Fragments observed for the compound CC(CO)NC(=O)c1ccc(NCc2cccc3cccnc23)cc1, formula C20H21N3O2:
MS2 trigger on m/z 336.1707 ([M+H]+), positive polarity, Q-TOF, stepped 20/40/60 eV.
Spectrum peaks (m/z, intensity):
115.055:6 116.051:3 141.058:5 142.066:100 233.107:3 261.103:78 336.171:5
